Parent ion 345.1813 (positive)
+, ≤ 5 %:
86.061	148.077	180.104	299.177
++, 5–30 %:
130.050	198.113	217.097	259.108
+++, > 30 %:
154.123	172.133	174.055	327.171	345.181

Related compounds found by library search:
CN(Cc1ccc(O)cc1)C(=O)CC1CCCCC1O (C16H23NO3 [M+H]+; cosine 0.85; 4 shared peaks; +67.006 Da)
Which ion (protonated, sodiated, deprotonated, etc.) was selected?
[M+H]+
Possible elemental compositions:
C19H24N2O4 (+1.2 ppm), C14H24F4N2O3 (+5.0 ppm), C11H29ClN6O2S (-6.1 ppm), C14H30FO6P (-6.9 ppm), C16H28N2O4S (-8.6 ppm); 51 CHNOPSFCl formulas within 10 ppm
Neutral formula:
C19H24N2O4
What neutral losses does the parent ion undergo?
H2O (water) to 327.171
How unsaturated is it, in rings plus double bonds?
9
In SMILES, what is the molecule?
COc1ccc2[nH]c(C(=O)N3CCOCC3C3CCCC3O)cc2c1
Which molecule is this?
2-[4-(5-methoxy-1H-indole-2-carbonyl)morpholin-3-yl]cyclopentan-1-ol
Instrument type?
Bruker timsTOF Pro 2
CE:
20 eV
Collision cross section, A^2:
262.4
